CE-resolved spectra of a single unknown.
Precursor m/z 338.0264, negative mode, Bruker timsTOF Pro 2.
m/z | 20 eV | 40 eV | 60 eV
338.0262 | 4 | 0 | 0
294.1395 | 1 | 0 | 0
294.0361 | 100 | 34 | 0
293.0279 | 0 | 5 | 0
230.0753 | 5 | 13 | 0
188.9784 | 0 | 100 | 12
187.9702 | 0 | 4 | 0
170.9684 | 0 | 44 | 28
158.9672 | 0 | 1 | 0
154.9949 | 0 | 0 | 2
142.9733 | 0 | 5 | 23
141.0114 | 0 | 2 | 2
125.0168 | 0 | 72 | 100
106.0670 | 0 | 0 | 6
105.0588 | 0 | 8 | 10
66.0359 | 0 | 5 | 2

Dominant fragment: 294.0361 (C14H13ClNO2S-) at low energy, 125.0168 (C7H6Cl-) at high energy.
Adduct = [M-H]-
Fragments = 294.0361 C14H13ClNO2S-, 188.9784 C7H6ClO2S-, 170.9684 C7H4ClOS-, 142.9733 C6H4ClS-, 125.0168 C7H6Cl-
Formula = C15H14ClNO4S
Smiles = Cc1cc(Cl)ccc1S(=O)(=O)Nc1cccc(CC(=O)O)c1
